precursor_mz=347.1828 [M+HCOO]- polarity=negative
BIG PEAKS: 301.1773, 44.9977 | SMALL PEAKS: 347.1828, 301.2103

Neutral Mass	302.1855
Candidate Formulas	C20H24F2 (0.0 ppm), C14H26N2O5 (+1.4 ppm), C15H30N2S2 (-1.5 ppm), C15H22N6O (-3.0 ppm), C17H25F3O (-3.8 ppm); 8 CHNOPSFCl formulas within 5 ppm
Formula	C15H22N6O
Precursor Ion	C16H23N6O3-
Fragments	301.1773 C15H21N6O-
Smiles	CCC(CC)C(=O)NCCNc1ccc(-n2cccn2)nn1
Instrument	Orbitrap ID-X
Collision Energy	15% (normalized)
